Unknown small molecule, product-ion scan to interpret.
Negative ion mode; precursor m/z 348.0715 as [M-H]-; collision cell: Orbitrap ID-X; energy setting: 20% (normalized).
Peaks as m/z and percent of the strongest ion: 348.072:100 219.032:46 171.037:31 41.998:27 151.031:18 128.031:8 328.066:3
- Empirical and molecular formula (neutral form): C17H14ClF2N3O
- Can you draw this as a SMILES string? c1(CCNC(=O)C(F)(F)c2cccnc2)c[nH]c2ccc(Cl)cc12
